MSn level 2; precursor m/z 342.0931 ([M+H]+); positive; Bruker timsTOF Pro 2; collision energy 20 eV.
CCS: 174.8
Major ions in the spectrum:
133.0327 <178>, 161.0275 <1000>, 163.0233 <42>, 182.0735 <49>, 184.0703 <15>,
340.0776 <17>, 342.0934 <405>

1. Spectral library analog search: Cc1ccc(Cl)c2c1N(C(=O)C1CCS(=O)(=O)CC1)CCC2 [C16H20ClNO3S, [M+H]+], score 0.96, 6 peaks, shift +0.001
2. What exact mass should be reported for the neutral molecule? 341.0852
3. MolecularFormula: C16H20ClNO3S
4. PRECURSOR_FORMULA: C16H21ClNO3S+
5. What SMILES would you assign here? Cc1cc(Cl)cc2c1N(C(=O)C1CCS(=O)(=O)CC1)CCC2
